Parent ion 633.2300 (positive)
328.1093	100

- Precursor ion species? [2M+Na]+
- What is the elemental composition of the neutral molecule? C15H19N3O2S
- Fragmentation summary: 328.1093 C15H19N3NaO2S+
- Which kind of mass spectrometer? Bruker timsTOF Pro 2
- Which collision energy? 20/40/60 eV combined
- Collision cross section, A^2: 237.6
